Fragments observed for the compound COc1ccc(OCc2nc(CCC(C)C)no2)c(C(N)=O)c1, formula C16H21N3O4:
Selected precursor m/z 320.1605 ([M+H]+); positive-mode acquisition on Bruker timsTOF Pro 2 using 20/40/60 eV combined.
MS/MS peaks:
77.0387:15 95.0495:14 96.0815:13 107.0135:15 123.0443:17 125.1081:57 134.0609:12 137.0604:20 150.0317:27 151.0396:61 162.0558:100 180.0662:16 190.0504:20 208.0610:56 275.1384:12 303.1341:42
Collision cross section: 174.2
